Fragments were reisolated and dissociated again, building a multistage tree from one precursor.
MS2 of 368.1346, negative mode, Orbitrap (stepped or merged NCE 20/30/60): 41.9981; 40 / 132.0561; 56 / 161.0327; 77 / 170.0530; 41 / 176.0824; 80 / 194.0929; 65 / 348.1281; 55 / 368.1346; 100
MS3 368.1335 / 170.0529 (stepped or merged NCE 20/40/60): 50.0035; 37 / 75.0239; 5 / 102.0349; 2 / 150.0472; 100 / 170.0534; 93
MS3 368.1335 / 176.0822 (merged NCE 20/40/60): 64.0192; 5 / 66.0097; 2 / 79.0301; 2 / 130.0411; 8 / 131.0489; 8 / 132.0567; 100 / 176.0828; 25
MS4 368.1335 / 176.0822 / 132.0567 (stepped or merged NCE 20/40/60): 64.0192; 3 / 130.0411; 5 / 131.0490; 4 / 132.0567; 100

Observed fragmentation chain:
C16H17F3N5O2-, minus C9H11FN2O2 gives C7H6F2N3-
C16H17F3N5O2-, minus C7H7F3N2O gives C9H10N3O-, minus C2H4O gives C7H6N3-
- By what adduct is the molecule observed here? [M-H]-
- Elemental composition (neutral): C16H18F3N5O2
- Tentative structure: CC1Cc2c(C(=O)N3CCc4[nH]nc(C(F)(F)F)c4C3)n[nH]c2C(C)O1
